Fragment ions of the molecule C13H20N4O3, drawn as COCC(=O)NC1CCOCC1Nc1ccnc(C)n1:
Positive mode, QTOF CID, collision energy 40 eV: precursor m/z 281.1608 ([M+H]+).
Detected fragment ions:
Ion m/z|I|Annotation
82.066|0.14|C5H8N+
83.050|0.41|C5H7O+
95.061|0.12|C5H7N2+
110.072|1.00|C5H8N3+
122.072|0.35|C6H8N3+
136.088|0.22|C7H10N3+
162.103|0.22|C9H12N3+
164.082|0.30|C8H10N3O+
174.103|0.13|C10H12N3+
192.114|0.32|C10H14N3O+
231.125|0.09|C12H15N4O+
281.162|0.09|C13H21N4O3+
